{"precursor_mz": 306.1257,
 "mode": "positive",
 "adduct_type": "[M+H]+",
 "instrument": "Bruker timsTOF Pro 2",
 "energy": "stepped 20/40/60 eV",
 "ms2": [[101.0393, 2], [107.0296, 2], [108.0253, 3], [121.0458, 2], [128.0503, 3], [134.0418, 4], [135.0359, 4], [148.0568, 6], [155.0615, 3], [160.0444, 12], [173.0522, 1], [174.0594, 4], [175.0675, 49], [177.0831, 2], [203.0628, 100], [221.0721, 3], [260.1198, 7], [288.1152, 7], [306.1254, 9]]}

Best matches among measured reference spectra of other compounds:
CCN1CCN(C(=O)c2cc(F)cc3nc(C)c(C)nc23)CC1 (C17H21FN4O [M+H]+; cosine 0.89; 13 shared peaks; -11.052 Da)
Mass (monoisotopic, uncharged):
305.1176
Candidate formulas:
C10H19F4N3OS (-0.2 ppm), C15H16FN3O3 (+2.8 ppm), C9H17FN7O2P (+6.2 ppm), C23H15N (-6.6 ppm), C8H13F2N9O2 (+7.9 ppm); 42 CHNOPSFCl formulas within 10 ppm
Chemical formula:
C15H16FN3O3
Deduced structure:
Cc1nc2cc(F)cc(C(=O)N(C)C(C)C(=O)O)c2nc1C
